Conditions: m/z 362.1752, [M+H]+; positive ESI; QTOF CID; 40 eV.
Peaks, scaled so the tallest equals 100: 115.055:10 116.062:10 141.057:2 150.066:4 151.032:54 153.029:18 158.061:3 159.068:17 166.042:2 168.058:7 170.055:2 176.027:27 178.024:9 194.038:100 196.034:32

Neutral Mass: 361.1669
Precursor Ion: C18H25ClN5O+
Fragments: 194.038 C10H9ClNO+, 176.027 C10H7ClN+, 151.032 C9H8Cl+, 116.062 C9H8+, 115.055 C9H7+
Formula: C18H24ClN5O
Rdbe: 9
Groups: tertiary amine, urea, benzene ring, pyrazole, aryl chloride
Smiles: N1(C(=O)NCC(c2cnn(C)c2)N(C)C)CCc2c(Cl)cccc2C1
